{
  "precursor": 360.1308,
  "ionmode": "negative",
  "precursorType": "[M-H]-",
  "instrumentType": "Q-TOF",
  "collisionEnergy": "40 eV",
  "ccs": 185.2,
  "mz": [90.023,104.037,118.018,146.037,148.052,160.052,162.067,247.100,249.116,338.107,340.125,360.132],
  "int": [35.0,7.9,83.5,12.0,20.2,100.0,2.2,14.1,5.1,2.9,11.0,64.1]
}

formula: C17H20FN5OS
smiles: N(C)(CC1CC(F)CN1Cc1csc(C)n1)C(=O)c1c[nH]c(C#N)c1
